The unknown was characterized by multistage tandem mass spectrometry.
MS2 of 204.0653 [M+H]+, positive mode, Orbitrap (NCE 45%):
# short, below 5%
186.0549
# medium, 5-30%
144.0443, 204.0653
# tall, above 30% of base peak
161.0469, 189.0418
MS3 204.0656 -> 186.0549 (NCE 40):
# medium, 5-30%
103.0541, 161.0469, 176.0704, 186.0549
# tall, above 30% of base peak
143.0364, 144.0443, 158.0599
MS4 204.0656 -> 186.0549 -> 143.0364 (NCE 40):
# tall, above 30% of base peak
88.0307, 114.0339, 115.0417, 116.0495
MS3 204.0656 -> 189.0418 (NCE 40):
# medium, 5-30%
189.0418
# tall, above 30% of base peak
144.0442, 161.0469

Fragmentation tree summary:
C11H10NO3+ -(H2O)-> C11H8NO2+ -(C2H3O)-> C9H5NO+
C11H10NO3+ -(CH3)-> C10H7NO3+
1. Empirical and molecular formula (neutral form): C11H9NO3
2. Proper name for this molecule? 5-methoxyisoquinoline-8-carboxylic acid
3. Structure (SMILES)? COc1ccc(C(=O)O)c2cnccc12
